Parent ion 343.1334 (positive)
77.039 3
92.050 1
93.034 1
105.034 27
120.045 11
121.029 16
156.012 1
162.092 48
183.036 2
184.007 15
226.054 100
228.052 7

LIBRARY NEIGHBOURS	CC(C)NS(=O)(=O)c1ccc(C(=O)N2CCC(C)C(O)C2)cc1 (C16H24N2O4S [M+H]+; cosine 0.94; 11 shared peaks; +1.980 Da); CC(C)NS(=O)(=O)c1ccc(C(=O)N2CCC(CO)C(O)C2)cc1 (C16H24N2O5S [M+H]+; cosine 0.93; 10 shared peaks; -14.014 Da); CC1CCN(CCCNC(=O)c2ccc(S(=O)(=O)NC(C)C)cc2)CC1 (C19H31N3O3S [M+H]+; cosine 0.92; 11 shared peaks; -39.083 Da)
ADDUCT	[M+H]+
NEUTRAL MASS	342.1249
FORMULA	C15H22N2O5S
PRECURSOR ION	C15H23N2O5S+
FRAGMENTS	226.054 C10H12NO3S+, 184.007 C7H6NO3S+, 162.092 C10H12NO+, 120.045 C7H6NO+, 105.034 C7H5O+
SMILES	CC(C)NS(=O)(=O)c1ccc(C(=O)NCC(C)(C)C(=O)O)cc1
INSTRUMENT	Bruker timsTOF Pro 2
COLLISION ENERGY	40 eV
CCS	188.0
